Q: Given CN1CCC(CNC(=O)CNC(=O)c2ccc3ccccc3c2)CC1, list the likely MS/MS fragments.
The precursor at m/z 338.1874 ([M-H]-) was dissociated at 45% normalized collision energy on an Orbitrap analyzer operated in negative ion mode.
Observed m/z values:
high, 30-100%	41.9981 [CNO-],166.0656 [C12H8N-],182.0605 [C12H8NO-],182.1292 [C9H16N3O-],184.0761 [C12H10NO-],210.0553 [C13H8NO2-],210.1241 [C10H16N3O2-]
mid, 5-30%	157.0652 [C11H9O-]
